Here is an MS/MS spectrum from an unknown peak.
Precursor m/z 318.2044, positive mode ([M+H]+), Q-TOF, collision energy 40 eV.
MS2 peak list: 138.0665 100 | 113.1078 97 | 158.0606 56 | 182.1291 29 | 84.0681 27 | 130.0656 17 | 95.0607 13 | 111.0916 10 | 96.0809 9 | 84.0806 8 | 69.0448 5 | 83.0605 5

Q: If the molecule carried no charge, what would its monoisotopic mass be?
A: 317.1964
Q: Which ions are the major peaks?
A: 182.1291 C9H16N3O+, 138.0665 C6H8N3O+, 113.1078 C6H13N2+
Q: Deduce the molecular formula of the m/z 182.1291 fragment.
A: C9H16N3O+
Q: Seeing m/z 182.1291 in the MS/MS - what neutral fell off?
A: C6H8N4
Q: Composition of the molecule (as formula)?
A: C15H23N7O
Q: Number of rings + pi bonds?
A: 8
Q: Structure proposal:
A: CCN1CCN(C(=O)NCCn2cccn2)CC1c1ncc[nH]1
